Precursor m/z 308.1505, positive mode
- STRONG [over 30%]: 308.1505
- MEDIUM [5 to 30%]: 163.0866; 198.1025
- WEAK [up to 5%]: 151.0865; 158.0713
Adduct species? [M+H]+. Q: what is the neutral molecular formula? C17H17N5O. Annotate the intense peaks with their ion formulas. 198.1025 C12H12N3+; 163.0866 C9H11N2O+; 158.0713 C9H8N3+. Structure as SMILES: c1ccc2ncc(N3CC(Cn4nc(C)ccc4=O)C3)nc2c1. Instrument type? Orbitrap ID-X. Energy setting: 20% (normalized).
